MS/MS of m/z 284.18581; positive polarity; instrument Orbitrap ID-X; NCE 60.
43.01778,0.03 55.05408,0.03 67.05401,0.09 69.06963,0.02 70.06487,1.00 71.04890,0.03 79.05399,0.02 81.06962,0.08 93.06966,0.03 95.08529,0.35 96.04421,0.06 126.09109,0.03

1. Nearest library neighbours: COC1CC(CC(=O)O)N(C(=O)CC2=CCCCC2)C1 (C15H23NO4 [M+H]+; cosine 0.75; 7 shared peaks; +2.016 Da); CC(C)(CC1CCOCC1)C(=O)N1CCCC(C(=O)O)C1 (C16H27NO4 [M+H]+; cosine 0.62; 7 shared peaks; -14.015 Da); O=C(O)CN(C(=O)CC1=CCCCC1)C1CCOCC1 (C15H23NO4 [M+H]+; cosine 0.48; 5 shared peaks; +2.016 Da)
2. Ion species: [M+H]+
3. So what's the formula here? C15H25NO4
4. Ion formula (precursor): C15H26NO4+
5. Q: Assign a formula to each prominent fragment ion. 95.08529 C7H11+; 70.06487 C4H8N+; 67.05401 C5H7+
6. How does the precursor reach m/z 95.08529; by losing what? C8H15NO4
7. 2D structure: CC(C(=O)CCCCC(O)C(C)O)C(=O)N1C=CCC1
